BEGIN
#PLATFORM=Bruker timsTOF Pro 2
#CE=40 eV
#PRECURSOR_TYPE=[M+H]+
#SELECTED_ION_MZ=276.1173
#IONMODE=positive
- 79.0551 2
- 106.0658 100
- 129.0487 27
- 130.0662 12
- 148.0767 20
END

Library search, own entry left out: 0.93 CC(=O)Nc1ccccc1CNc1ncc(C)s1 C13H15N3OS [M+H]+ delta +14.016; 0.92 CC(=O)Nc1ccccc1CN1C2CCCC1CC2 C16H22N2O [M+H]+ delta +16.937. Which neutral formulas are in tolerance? C10H20ClF2NO3 (+0.2 ppm), C14H17N3OS (+2.9 ppm), C6H16ClF2N7O (+9.9 ppm); 26 CHNOPSFCl formulas within 10 ppm. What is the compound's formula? C14H17N3OS. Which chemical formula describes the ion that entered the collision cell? C14H18N3OS+. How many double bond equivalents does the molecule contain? 8. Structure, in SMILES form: CCc1cnc(NCc2ccccc2NC(C)=O)s1.
